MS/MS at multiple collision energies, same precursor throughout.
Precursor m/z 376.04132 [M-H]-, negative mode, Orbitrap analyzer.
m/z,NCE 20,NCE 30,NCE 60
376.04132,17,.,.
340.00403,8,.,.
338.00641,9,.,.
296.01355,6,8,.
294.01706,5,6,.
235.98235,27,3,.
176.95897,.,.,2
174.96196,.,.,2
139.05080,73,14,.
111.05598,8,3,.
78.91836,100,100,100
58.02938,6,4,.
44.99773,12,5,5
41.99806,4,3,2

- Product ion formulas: 235.98235 C9H7BrN3-, 139.05080 C6H7N2O2-, 78.91836 Br-
- Predicted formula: C15H16BrN5O2
- Structure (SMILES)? CN1CCC(NC(=O)Nc2cnn(-c3ccccc3Br)c2)C1=O
